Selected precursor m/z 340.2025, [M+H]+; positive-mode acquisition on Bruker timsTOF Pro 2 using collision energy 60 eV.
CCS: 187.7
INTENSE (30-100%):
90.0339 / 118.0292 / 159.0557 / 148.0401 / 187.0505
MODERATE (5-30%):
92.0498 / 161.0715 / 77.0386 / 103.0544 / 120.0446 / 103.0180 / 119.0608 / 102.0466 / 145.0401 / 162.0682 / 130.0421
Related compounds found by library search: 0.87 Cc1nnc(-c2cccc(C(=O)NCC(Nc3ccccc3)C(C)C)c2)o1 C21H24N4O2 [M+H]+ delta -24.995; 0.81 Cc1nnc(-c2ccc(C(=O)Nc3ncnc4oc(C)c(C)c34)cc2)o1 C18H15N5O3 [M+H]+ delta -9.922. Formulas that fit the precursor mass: C20H25N3O2 (+1.6 ppm), C14H27F2N3O4 (-5.1 ppm), C12H30ClN7S (-5.8 ppm); 29 CHNOPSFCl formulas within 10 ppm. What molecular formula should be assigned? C20H25N3O2. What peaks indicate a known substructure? 77.0386 = phenyl. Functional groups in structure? amide; benzene ring. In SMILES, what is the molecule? Cc1nnc(-c2cccc(C(=O)N(CC3CC3)C3CCCCC3)c2)o1.
